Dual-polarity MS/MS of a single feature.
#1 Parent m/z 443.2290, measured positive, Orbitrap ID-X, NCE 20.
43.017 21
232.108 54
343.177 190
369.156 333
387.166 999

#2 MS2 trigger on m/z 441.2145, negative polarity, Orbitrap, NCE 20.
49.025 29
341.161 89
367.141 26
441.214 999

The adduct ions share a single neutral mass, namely 442.2217 from 443.2290 as [M+H]+, 442.2218 from 441.2145 as [M-H]-.
1. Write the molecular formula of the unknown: C23H30N4O5
2. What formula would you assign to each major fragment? from the [M+H]+ precursor, 387.166 C19H23N4O5+; 369.156 C19H21N4O4+; 343.177 C18H23N4O3+; 232.108 C12H14N3O2+
3. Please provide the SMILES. c1nn(CC2COc3ccccc3O2)cc1NC(=O)C1CCCN(C(=O)OC(C)(C)C)C1
